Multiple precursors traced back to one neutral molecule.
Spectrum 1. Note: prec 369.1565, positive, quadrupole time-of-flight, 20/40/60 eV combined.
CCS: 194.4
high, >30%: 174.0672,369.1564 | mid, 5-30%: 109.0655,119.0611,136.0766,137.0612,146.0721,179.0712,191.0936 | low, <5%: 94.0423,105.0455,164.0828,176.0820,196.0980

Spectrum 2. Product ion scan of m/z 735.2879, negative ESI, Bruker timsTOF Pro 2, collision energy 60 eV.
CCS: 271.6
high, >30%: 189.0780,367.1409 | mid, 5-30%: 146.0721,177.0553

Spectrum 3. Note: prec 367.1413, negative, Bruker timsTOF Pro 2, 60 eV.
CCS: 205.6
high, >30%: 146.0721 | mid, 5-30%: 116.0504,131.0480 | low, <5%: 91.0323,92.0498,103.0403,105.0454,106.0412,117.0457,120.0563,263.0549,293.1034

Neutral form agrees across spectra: 368.1492 from 369.1565 as [M+H]+; 368.1476 from 735.2879 as [2M-H]-; 368.1486 from 367.1413 as [M-H]-.
{"formula": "C19H20N4O4", "fragments": "from the [2M-H]- precursor, 367.1409 C19H19N4O4-, 189.0780 C9H9N4O-, 177.0553 C10H9O3-, 146.0721 C8H8N3-", "smiles": "C(C(=O)O)C(NC(=O)c1cnc2cc(C)nn2c1C)c1cccc(OC)c1"}
